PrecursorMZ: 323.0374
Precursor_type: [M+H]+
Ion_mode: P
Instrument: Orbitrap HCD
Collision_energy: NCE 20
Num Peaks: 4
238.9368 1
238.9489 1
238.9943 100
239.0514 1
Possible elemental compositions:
C8H14ClF2N2O5P (+1.3 ppm), C11H10N6O2S2 (-1.7 ppm), C13H17Cl2O3P (+2.8 ppm), C19H6N4S (-3.7 ppm), C13H5F3N4O3 (-3.9 ppm); 54 CHNOPSFCl formulas within 5 ppm
State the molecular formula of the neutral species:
C11H10N6O2S2
Determine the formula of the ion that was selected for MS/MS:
C11H11N6O2S2+
Top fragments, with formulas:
238.9943 C9H7N2O2S2+
Candidate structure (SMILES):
Cn1c(SCC(=O)Nc2ncn[nH]2)nc2ccsc2c1=O
